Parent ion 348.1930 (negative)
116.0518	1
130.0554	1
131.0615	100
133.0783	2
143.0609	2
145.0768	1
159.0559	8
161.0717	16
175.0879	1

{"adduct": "[M+HCOO]-", "formula": "C17H25N3O2", "smiles": "C1CN(C(=O)CNc2cc(C)ccc2NC(C)=O)CCC1C", "instrument": "Bruker timsTOF Pro 2", "collision_energy": "60 eV", "ccs": "181.0"}
